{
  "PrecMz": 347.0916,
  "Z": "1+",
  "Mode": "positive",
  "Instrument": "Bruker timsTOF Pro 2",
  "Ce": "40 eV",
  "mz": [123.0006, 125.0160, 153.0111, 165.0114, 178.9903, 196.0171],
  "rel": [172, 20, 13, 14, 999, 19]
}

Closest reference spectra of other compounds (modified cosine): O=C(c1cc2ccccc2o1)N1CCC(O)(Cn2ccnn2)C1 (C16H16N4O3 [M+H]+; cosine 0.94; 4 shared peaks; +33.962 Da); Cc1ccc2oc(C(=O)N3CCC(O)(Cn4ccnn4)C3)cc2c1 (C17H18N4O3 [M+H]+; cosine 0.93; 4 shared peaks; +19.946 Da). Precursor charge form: [M+H]+. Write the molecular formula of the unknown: C16H15ClN4O3. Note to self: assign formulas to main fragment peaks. 178.9903 C9H4ClO2+; 123.0006 C7H4Cl+. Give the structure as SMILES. O=C(c1cc2cc(Cl)ccc2o1)N1CCC(O)(Cn2ccnn2)C1. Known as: 1-(5-chloro-1-benzofuran-2-carbonyl)-3-[(1H-1,2,3-triazol-1-yl)methyl]pyrrolidin-3-ol.
